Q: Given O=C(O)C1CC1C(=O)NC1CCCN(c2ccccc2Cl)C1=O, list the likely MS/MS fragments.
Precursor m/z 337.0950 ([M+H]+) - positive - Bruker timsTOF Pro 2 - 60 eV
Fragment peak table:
* Ion at 70.065, int. 231 <C4H8N+>
* Ion at 111.000, int. 337 <C6H4Cl+>
* Ion at 113.024, int. 139 <C5H5O3+>
* Ion at 117.058, int. 112 <C8H7N+>
* Ion at 130.065, int. 206 <C9H8N+>
* Ion at 138.011, int. 944 <C7H5ClN+>
* Ion at 140.026, int. 209 <C7H7ClN+>
* Ion at 144.081, int. 184 <C10H10N+>
* Ion at 145.088, int. 140
* Ion at 180.058, int. 1000 <C10H11ClN+>
